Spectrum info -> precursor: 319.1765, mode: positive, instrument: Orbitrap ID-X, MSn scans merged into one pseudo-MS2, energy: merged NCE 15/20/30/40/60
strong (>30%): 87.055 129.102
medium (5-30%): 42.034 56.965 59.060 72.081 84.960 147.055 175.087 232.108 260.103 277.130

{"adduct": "[M+H]+", "candidate_formulas": "C16H22N4O3 (+0.1 ppm), C11H23ClN8O (+2.8 ppm), C11H25F3N4OS (-2.8 ppm), C10H23N8O2P (+3.3 ppm); 14 CHNOPSFCl formulas within 5 ppm", "formula": "C16H22N4O3", "fragments": "277.130 C13H17N4O3+, 260.103 C13H14N3O3+, 147.055 C8H7N2O+, 129.102 C6H13N2O+, 87.055 C3H7N2O+, 72.081 C4H10N+, 59.060 C2H7N2+, 42.034 C2H4N+", "neutral_losses": "C3H6 (propene) to 277.130", "smiles": "CCOc1ccc(-c2noc(CN(CC(N)=O)C(C)C)n2)cc1"}
